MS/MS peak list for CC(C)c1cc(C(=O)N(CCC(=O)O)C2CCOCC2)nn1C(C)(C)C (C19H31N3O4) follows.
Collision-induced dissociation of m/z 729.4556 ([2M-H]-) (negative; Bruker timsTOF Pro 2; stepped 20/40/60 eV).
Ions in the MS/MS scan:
abundant: 292.2031 [C16H26N3O2-] 364.2232 [C19H30N3O4-] | low abundance: 165.1395 [C10H17N2-] 236.1404 [C12H18N3O2-]
